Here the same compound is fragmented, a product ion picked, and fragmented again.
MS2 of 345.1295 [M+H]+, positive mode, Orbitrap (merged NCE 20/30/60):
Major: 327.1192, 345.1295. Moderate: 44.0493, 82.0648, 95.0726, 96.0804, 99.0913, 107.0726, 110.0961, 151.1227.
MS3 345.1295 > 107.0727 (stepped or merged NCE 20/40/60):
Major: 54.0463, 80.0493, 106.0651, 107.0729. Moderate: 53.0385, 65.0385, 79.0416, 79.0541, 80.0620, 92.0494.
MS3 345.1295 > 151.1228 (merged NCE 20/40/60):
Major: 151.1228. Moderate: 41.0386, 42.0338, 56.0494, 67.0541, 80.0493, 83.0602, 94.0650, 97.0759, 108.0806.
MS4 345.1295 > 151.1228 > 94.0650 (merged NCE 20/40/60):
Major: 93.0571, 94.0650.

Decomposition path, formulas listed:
C15H25N2O3S2+ -(C8H16NO3S2)-> C7H9N+
C15H25N2O3S2+ -(C6H10O3S2)-> C9H15N2+ -(C3H7N)-> C6H8N+
1. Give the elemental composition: C15H24N2O3S2
2. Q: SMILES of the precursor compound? N1(S(=O)(=O)c2ccc(CC)s2)CCN(CC(O)C2CC2)CC1
